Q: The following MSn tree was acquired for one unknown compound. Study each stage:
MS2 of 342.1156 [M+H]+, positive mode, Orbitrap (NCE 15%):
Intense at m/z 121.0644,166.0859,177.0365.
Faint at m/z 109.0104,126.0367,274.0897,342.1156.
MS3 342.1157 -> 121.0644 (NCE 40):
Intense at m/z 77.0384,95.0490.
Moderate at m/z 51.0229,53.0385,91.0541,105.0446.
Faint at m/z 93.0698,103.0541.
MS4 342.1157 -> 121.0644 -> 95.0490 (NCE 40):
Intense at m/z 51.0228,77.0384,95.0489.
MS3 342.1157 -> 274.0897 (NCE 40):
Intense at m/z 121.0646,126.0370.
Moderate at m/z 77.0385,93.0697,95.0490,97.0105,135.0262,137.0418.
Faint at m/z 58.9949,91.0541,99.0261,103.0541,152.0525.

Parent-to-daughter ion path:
C19H20NO3S+ -(C11H11NO2S)-> C8H9O+ -(C2H2)-> C6H7O+
C19H20NO3S+ -(C4H4O)-> C15H16NO2S+
Formula	C19H19NO3S
Smiles	CC(Oc1ccccc1)C(=O)NCC(c1ccsc1)c1ccco1
